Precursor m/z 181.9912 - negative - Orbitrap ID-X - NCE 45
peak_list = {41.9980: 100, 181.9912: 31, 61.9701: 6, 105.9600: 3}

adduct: [M-H]-
neutral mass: 182.9990
candidate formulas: C5H7F2NS2 (-1.8 ppm), C7H5NO3S (-2.9 ppm), C4H3F2NO5 (+3.0 ppm)
formula: C7H5NO3S
class: Organoheterocyclic compounds > Benzothiazoles
groups: lactam, sulfonamide, benzene ring
smiles: O=C1NS(=O)(=O)c2ccccc21
name: saccharin
